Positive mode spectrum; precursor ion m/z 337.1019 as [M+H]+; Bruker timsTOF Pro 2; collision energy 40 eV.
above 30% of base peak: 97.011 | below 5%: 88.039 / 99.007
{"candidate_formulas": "C16H17FN2O3S (+0.7 ppm), C8H21FN4O5S2 (+2.6 ppm), C9H14F2N8O2S (+5.3 ppm), C10H16N4O9 (+8.6 ppm); 91 CHNOPSFCl formulas within 10 ppm", "formula": "C16H17FN2O3S", "fragments": "99.007 C4H3O3+, 97.011 C5H5S+, 88.039 C3H6NO2+", "groups": "amide, methoxy, carbamate, benzene ring, thiophene, aryl fluoride", "name": "methyl N-{2-[(4-fluorophenyl)[(thiophen-2-yl)methyl]carbamoyl]ethyl}carbamate", "smiles": "COC(=O)NCCC(=O)N(Cc1cccs1)c1ccc(F)cc1"}
